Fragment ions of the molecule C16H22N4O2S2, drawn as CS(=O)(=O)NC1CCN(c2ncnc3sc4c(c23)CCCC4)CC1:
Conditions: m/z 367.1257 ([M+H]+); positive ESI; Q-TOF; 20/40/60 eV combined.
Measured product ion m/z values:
m/z | 367.1267 | 218.0756 | 272.1227 | 232.0914 | 204.0604 | 259.1022 | 241.0802 | 244.0916
INTENSITY | 100 | 28 | 15 | 14 | 7 | 6 | 6 | 5
ann | C16H23N4O2S2+ | C11H12N3S+ | C15H18N3S+ | C12H14N3S+ | C10H10N3S+ | C13H15N4S+ | C14H13N2S+ | C13H14N3S+
CCS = 182.3
